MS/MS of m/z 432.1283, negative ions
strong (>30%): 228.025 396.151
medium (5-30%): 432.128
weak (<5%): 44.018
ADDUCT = [M+Cl]-
NEUTRAL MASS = 397.1589
FORMULA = C17H21F6N3O
FRAGMENTS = 396.151 C17H20F6N3O-; 228.025 C8H4F6N-
GROUPS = tertiary amine; urea; benzene ring; trifluoromethyl
SMILES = CN(C)C1CCCCC1NC(=O)Nc1cc(C(F)(F)F)cc(C(F)(F)F)c1
INSTRUMENT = Orbitrap ID-X
COLLISION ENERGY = merged NCE 20/30/60
